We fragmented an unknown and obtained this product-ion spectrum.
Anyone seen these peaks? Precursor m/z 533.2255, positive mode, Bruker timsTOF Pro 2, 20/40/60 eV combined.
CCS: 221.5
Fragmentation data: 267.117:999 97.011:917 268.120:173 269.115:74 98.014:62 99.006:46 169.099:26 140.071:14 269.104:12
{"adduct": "[2M+H]+", "neutral_mass": "266.1089", "precursor_ion": "C26H37N4O4S2+", "fragments": "97.011 C5H5S+", "formula": "C13H18N2O2S", "rdbe": "6", "groups": "amide; lactam; thiophene", "smiles": "CN1CCC(C(=O)N(C)Cc2ccsc2)CC1=O"}
